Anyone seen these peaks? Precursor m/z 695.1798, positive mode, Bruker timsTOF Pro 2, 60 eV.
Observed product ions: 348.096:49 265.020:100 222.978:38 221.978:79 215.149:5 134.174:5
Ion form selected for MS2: [2M+H]+
Neutral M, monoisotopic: 347.0859
MolecularFormula: C17H18ClN3OS
Peak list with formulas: 265.020 C12H10ClN2OS+; 221.978 C10H5ClNOS+
Structure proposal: O=C(c1cnc(-c2ccccc2Cl)s1)N1CCN2CCC1CC2
